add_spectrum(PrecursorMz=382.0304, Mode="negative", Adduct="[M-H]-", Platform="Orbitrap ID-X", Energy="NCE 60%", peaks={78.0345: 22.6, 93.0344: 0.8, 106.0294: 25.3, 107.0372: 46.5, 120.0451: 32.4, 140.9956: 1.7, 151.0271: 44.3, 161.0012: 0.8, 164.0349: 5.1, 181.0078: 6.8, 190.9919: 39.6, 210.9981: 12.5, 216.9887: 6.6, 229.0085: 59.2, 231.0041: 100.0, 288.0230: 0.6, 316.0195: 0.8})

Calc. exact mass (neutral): 383.0392. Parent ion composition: C15H7F7NO3-. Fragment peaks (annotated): 231.0041 C8H2F7-; 151.0271 C7H5NO3-; 120.0451 C7H6NO-; 107.0372 C6H5NO-; 106.0294 C6H4NO-. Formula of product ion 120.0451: C7H6NO-. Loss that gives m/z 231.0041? C7H5NO3. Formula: C15H8F7NO3. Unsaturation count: 9. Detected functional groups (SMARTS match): carboxylic acid, phenol, aniline nitrogen, benzene ring, trifluoromethyl, aryl fluoride. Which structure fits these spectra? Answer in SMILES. O=C(O)c1cc(NCc2c(F)c(F)c(C(F)(F)F)c(F)c2F)ccc1O. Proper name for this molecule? Nelonemdaz.
